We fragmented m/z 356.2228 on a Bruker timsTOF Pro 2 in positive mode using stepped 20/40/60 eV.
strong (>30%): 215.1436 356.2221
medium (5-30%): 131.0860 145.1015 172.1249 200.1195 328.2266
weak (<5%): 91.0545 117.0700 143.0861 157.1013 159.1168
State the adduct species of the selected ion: [M+H-NH3]+
What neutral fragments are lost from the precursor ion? CO (carbon monoxide) to 328.2266
Neutral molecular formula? C22H32N2O3
Elucidated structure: CC1(C)CCC(C)(C)c2cc(C(=O)NCC3(C(N)=O)CCOCC3)ccc21
